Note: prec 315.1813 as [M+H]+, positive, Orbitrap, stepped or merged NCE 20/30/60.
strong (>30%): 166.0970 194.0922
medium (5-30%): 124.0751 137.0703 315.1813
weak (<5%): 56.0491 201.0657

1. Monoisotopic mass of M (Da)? 314.1743
2. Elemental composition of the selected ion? C17H23N4O2+
3. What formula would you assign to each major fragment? 194.0922 C9H12N3O2+; 166.0970 C8H12N3O+; 137.0703 C7H9N2O+
4. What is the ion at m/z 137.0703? C7H9N2O+
5. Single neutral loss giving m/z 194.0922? C8H11N
6. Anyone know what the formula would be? C17H22N4O2
7. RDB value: 9
8. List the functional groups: amide, aniline nitrogen, benzene ring, pyrimidine
9. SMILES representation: CCc1nc(N)n(CC(=O)Nc2cccc(C)c2C)c(=O)c1C
